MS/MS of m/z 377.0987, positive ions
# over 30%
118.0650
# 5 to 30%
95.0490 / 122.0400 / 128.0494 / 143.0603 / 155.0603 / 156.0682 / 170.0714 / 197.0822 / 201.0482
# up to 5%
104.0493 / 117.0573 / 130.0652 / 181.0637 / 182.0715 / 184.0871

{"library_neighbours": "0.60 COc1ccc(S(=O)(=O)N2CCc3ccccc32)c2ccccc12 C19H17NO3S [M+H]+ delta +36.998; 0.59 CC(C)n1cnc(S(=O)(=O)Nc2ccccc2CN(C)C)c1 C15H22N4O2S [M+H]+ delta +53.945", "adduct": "[M+H]+", "neutral_mass": "376.0906", "formula": "C19H13FN6S", "fragments": "155.0603 C10H7N2+; 143.0603 C9H7N2+; 128.0494 C9H6N+", "smiles": "Cc1c(-c2nn3c(-c4cccc(F)c4)nnc3s2)cnn1-c1ccccc1", "instrument": "Orbitrap ID-X", "collision_energy": "NCE 60"}
